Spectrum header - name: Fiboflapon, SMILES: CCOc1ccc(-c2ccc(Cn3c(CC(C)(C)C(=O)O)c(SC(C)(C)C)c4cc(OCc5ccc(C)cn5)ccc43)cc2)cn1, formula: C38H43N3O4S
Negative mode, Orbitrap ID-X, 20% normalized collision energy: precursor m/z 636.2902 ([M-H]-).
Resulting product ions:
+++ (above 30% of base peak): 636.288
++ (5-30%): 551.163 429.162 618.277 530.222 561.207
